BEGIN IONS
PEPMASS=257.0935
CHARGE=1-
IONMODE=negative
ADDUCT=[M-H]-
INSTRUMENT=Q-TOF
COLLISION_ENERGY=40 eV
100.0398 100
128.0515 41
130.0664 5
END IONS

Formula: C14H14N2O3
Groups: carboxylic acid; amide; benzene ring; indole
Smiles: O=C(O)C1CN(C(=O)Cc2c[nH]c3ccccc23)C1
